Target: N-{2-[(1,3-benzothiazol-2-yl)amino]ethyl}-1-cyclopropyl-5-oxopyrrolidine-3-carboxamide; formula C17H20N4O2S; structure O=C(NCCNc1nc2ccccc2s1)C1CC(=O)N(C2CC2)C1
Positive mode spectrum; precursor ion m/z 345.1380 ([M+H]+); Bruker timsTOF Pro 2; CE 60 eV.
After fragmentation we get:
177.0491:100[C9H9N2S+] 151.0336:93[C7H7N2S+] 109.0115:68 150.0383:57 136.0225:51[C7H6NS+] 70.0657:40[C4H8N+] 98.0608:34[C5H8NO+] 126.0559:31[C6H8NO2+] 124.0226:29 230.0742:16[C12H12N3S+] 117.0579:14[C8H7N+] 92.0502:10[C6H6N+] 110.0619:9 138.0564:9[C7H8NO2+] 80.0499:8[C5H6N+] 150.0262:8[C7H6N2S+]
Ion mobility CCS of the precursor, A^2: 175.0
